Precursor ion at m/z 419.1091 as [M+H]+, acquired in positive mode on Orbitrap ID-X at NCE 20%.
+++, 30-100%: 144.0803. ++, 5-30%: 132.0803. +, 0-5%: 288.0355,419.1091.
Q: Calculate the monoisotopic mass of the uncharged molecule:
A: 418.1021
Q: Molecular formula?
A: C20H22N2O4S2
Q: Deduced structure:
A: O=S1(=O)CC(NCCc2c[nH]c3ccccc23)C(S(=O)(=O)c2ccccc2)C1
